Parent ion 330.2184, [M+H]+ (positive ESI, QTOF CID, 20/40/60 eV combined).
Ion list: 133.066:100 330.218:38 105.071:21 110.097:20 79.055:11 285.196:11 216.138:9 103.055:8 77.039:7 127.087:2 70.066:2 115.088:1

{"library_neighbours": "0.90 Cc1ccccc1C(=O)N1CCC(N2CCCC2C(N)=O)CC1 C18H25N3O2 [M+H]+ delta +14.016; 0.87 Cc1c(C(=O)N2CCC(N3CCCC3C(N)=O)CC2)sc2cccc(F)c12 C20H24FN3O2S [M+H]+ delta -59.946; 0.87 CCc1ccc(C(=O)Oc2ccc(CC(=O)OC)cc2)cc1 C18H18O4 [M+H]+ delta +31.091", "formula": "C19H27N3O2", "fragments": "285.196 C18H25N2O+; 216.138 C14H18NO+; 133.066 C9H9O+; 110.097 C7H12N+; 105.071 C8H9+; 103.055 C8H7+; 79.055 C6H7+; 77.039 C6H5+", "smiles": "CCc1ccc(C(=O)N2CCC(N3CCCC3C(N)=O)CC2)cc1"}
